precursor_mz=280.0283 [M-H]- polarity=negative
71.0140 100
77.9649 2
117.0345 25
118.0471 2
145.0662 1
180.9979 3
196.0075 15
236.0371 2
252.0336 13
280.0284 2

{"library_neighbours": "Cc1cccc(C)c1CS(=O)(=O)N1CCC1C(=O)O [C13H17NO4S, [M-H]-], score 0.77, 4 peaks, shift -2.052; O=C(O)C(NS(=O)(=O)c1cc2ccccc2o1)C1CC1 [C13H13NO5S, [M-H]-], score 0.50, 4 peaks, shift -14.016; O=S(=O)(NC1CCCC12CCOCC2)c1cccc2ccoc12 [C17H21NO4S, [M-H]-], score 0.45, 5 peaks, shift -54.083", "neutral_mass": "281.0358", "formula": "C12H11NO5S", "precursor_ion": "C12H10NO5S-", "smiles": "O=C(O)C1CCN1S(=O)(=O)c1cc2ccccc2o1", "instrument": "Bruker timsTOF Pro 2", "collision_energy": "20/40/60 eV combined", "ccs": "238.9"}
